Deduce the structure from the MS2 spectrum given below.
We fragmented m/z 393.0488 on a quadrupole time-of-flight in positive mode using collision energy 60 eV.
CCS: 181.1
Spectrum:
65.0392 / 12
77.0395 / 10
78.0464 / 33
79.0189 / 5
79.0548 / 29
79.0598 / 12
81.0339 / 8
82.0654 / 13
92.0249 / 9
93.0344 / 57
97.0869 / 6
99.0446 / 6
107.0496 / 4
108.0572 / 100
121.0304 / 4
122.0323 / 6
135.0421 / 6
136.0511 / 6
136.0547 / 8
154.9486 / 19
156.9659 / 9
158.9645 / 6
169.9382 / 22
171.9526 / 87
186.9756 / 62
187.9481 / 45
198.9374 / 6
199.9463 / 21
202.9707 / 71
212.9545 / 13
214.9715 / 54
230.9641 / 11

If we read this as [M+H]+, the neutral should be 393.0488 - 1.0073 = 392.0415 Da.
Allowing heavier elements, C14H21BrN2O4S fits at +2.5 ppm (RDBE 5).
Product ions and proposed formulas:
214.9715 C8H8BrO2+, loss of C6H14N2O2S
202.9707 C7H8BrO2+, loss of C7H14N2O2S
186.9756 C7H8BrO+, loss of C7H14N2O3S
171.9526 C6H5BrO+, loss of C8H17N2O3S
108.0572 C7H8O+, loss of C7H14BrN2O3S
79.0548 C6H7+, loss of C8H15BrN2O4S
78.0464 C6H6+, loss of C8H16BrN2O4S
Substructures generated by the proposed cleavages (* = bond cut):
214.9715 *c1cc(OC)c(OC)cc1Br
Here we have 1-(2-bromo-4,5-dimethoxybenzenesulfonyl)-2-methylpiperidin-4-amine, C14H21BrN2O4S, whose SMILES is COc1cc(Br)c(S(=O)(=O)N2CCC(N)CC2C)cc1OC.
